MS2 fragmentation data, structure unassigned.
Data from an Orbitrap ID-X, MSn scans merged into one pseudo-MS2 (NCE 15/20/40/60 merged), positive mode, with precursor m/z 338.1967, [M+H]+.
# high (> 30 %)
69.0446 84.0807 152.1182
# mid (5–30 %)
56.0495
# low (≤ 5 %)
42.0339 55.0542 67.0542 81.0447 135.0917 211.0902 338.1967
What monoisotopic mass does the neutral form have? 337.1903
Precursor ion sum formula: C19H24N5O+
Empirical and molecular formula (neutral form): C19H23N5O
Predicted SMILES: O=C(NCCc1c[nH]c2ccccc12)N1CCCCC1c1ncc[nH]1
